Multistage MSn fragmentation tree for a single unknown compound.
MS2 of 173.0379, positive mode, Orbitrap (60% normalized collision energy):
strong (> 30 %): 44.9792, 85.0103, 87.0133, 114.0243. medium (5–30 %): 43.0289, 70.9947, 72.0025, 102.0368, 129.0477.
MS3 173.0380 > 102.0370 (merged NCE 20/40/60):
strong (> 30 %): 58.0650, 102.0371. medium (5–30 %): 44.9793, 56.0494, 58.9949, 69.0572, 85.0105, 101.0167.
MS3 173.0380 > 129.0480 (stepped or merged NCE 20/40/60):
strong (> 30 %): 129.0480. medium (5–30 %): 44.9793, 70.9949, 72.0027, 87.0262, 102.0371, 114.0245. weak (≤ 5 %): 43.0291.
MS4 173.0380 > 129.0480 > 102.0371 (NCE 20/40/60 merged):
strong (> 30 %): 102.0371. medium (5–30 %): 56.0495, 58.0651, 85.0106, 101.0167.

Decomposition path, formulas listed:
C6H9N2O2S+ -(CO2)-> C5H9N2S+ -(CHN)-> C4H8NS+
How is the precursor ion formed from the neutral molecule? [M+H]+
Anyone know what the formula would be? C6H8N2O2S
Resolved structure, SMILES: CCc1nc(N)sc1C(=O)O
